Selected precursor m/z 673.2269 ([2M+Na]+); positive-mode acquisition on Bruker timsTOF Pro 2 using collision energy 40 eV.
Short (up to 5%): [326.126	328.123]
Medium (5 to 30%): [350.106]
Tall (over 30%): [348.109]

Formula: C15H20ClN3O3
Rdbe: 7
